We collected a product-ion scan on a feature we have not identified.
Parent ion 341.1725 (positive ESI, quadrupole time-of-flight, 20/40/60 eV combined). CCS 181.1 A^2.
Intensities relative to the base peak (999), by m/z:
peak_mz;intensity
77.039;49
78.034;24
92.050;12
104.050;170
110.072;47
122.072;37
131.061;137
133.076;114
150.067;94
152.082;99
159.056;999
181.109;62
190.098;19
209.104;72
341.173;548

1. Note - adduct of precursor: [M+H]+
2. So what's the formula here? C17H20N6O2
3. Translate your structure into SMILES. Cc1ccc2ncc(C(=O)N(C)CC3OCCC3c3ncn[nH]3)n2c1
